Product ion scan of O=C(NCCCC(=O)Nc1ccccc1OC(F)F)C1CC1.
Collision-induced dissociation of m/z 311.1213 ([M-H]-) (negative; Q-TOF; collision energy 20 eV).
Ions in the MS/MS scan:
strong (>30%): 118.0300 [C7H4NO-] 152.0718 [C8H10NO2-] 261.1249 [C14H17N2O3-] 158.0424 [C7H6F2NO-]
medium (5-30%): 311.1218 [C15H17F2N2O3-] 108.0457 [C6H6NO-] 124.0768 [C7H10NO-] 243.1145
